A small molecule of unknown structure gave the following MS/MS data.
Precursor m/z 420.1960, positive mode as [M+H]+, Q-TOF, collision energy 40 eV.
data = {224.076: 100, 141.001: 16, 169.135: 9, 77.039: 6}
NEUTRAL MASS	419.1879
FRAGMENTS	224.076 C11H14NO2S+, 169.135 C9H17N2O+, 141.001 C6H5O2S+
FORMULA	C21H29N3O4S
RDBE	9
GROUPS	amide, lactam, sulfonamide, benzene ring, piperidine
SMILES	CN1CCC2(CCN(C(=O)C3CCCCN3S(=O)(=O)c3ccccc3)CC2)C1=O
